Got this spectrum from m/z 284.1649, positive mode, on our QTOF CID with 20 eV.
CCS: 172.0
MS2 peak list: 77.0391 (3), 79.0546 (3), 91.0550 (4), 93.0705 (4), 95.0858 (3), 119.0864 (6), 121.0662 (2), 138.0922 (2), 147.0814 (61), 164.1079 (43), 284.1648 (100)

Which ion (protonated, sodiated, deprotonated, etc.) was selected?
[M+H]+
What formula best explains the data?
C18H21NO2
Annotation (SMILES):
COc1ccc(CNC2CCCc3ccccc32)cc1O
